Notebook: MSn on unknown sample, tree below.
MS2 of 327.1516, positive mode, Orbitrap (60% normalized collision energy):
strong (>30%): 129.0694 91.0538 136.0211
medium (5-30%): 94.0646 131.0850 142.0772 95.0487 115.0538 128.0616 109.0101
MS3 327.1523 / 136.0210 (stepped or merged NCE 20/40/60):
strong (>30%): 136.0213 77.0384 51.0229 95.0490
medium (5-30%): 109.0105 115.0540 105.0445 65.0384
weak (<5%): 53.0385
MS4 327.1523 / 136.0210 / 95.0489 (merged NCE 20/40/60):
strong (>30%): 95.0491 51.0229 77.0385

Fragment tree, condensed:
C19H23N2OS+, minus C12H17NO gives C7H6NS+
Which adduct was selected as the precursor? [M+H]+. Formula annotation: C19H22N2OS. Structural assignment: S=C(NCC1(c2ccccc2)CCOCC1)Nc1ccccc1. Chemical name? 1-phenyl-3-[(4-phenyloxan-4-yl)methyl]thiourea.
